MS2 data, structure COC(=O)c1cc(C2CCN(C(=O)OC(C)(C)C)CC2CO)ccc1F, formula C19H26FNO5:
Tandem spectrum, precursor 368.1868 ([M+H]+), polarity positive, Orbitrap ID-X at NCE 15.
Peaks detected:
low abundance [<5%]: m/z 308.1018
less abundant [5-30%]: m/z 294.1141 [C15H17FNO4+], 312.1244 [C15H19FNO5+]
abundant [>30%]: m/z 268.1343 [C14H19FNO3+]
